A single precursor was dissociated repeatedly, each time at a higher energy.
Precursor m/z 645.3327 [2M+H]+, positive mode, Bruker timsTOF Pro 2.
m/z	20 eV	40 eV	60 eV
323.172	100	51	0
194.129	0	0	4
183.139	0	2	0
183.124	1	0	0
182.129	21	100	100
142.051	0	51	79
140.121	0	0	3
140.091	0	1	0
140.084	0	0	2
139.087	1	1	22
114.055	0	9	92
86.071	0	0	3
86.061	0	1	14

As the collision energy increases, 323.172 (C15H23N4O4+) gives way to 182.129 (C9H16N3O+) as the dominant ion.
formula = C15H22N4O4
smiles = Cc1nnc(C2CCCN(C(=O)CN3CCOCC3=O)C2C)o1
